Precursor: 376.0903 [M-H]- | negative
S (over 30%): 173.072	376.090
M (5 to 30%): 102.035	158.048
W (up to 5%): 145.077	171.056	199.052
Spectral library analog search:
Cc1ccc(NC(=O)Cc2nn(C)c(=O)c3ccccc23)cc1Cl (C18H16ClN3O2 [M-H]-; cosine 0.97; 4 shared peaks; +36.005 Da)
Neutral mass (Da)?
377.0987
Possible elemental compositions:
C13H17F2N5O4S (+1.7 ppm), C18H14F3N3O3 (-3.0 ppm), C14H20ClN3O7 (-3.7 ppm), C13H18ClF2N7S (-6.7 ppm), C11H23Cl2FN5O2P (+6.7 ppm); 127 CHNOPSFCl formulas within 10 ppm
Deduce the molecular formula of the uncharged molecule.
C18H14F3N3O3
Determine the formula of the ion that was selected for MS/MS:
C18H13F3N3O3-
rdbe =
12
What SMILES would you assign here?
c1(NC(=O)Cc2nn(C)c(=O)c3ccccc23)cccc(OC(F)(F)F)c1
What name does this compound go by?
2-(3-methyl-4-oxo-3,4-dihydrophthalazin-1-yl)-N-[3-(trifluoromethoxy)phenyl]acetamide
MS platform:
Bruker timsTOF Pro 2
Energy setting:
20/40/60 eV combined
CCS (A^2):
197.1
